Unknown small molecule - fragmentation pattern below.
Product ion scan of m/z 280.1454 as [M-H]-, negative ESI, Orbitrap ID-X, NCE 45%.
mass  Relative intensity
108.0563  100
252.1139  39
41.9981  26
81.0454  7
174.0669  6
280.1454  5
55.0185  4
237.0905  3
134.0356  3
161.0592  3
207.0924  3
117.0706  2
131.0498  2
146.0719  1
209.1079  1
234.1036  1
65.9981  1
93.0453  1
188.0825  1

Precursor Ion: C17H18N3O-
Formula: C17H19N3O
Smiles: Cc1ncc(NC(=O)C2(Cc3ccccc3)CCC2)cn1
